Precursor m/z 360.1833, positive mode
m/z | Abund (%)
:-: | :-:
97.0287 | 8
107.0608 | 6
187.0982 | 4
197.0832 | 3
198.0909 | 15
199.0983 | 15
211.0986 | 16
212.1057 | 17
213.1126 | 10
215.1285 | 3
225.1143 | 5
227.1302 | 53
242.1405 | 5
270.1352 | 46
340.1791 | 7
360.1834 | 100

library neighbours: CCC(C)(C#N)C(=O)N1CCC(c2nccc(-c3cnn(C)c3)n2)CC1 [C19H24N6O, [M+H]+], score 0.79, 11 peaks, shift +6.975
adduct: [M+H]+
neutral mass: 359.1758
candidate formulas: C18H22FN5O2 (+0.8 ppm), C13H25F4N5S (-1.8 ppm), C21H29NS2 (+5.2 ppm), C12H27ClFN5O4 (+6.9 ppm); 49 CHNOPSFCl formulas within 10 ppm
formula: C18H22FN5O2
smiles: n1ccc(-c2cnn(C)c2)nc1C1CCN(C(=O)C2(F)CCOC2)CC1
instrument: Bruker timsTOF Pro 2
collision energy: stepped 20/40/60 eV
ccs: 183.8
